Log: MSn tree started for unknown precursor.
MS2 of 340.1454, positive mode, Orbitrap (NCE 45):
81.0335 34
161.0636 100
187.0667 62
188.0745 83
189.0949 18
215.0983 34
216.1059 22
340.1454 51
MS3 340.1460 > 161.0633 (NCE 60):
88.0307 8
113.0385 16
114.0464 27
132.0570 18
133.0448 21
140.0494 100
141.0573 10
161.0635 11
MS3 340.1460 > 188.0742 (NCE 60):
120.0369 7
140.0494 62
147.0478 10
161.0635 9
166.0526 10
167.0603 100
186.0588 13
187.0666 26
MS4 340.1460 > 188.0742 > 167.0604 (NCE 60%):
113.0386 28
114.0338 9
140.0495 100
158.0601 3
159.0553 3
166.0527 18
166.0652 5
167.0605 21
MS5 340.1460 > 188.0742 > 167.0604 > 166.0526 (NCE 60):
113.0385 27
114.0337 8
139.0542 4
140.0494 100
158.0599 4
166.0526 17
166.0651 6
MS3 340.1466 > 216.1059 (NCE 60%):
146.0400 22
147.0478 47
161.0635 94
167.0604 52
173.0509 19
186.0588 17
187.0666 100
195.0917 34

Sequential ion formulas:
C19H19FN3O2+ -(C8H10NO2)-> C11H9FN2+ -(FH2)-> C11H7N2+ -(H)-> C11H6N2+
C19H19FN3O2+ -(C6H6NO2)-> C13H13FN2+
Q: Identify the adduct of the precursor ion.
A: [M+H]+
Q: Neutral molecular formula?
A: C19H18FN3O2
Q: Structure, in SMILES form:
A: O=C(NCc1ccco1)C1CCCN1c1ccnc2c(F)cccc12
